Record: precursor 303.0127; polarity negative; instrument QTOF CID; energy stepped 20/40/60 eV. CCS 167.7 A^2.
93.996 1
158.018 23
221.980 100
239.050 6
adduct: [M-H]-
formula: C10H10ClFN4O2S
smiles: CN(Cc1nnc[nH]1)S(=O)(=O)c1cc(F)cc(Cl)c1
